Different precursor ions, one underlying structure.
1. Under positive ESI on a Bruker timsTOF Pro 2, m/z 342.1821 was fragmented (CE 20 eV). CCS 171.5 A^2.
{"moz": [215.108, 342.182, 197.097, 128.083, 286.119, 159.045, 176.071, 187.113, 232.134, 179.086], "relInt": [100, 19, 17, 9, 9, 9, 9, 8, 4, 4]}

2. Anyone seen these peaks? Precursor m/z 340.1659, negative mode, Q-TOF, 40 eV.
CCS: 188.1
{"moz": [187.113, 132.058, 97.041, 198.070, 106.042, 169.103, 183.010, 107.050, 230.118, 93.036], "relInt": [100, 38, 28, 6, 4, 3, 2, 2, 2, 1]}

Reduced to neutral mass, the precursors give 341.1748 from 342.1821 as [M+H]+; 341.1732 from 340.1659 as [M-H]-.
What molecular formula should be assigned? C19H23N3O3. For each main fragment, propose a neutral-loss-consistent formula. from the [M-H]- precursor, 187.113 C13H15O-, 169.103 C13H13-, 132.058 C7H6N3-, 106.042 C5H4N3-, 97.041 C4H5N2O-. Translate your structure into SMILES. Cc1noc(CCNC(=O)C2CC23CC(C)(C)Oc2ccccc23)n1.
